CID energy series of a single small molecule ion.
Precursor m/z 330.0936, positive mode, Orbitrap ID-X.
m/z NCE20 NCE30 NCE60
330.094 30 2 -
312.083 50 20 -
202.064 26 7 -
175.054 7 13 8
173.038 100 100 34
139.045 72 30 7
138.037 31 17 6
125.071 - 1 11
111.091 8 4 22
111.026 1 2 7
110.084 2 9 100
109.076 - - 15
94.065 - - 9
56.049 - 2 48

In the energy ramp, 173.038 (C6H9N2O2S+) starts as the base peak and 110.084 (C6H10N2+) ends as it.
adduct	[M+H]+
fragments	312.083 C13H18N3O2S2+; 202.064 C7H12N3O2S+; 175.054 C6H11N2O2S+; 173.038 C6H9N2O2S+; 139.045 C7H9NS+; 138.037 C7H8NS+; 111.091 C6H11N2+; 110.084 C6H10N2+
formula	C13H19N3O3S2
smiles	c1csc(C(C)(O)CNS(=O)(=O)c2c(C)nn(C)c2C)c1
